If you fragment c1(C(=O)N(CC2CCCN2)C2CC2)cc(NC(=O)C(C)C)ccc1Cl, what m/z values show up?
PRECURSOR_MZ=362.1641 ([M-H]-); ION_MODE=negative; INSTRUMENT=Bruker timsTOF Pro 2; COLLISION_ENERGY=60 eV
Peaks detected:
HIGH, over 30%: [172.0276	195.0456	215.0823	221.0501]
MID, 5 to 30%: [160.0768	185.0351	187.0862	199.0502]
CCS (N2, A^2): 187.2
